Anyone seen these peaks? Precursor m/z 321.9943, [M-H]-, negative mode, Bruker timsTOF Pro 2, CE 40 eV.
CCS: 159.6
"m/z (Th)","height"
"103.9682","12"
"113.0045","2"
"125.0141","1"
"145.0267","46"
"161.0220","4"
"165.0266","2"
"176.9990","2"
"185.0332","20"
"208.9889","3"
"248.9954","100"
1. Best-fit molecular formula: C10H8F3N3O2S2
2. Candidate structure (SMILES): Cc1nnc(NS(=O)(=O)c2ccccc2C(F)(F)F)s1
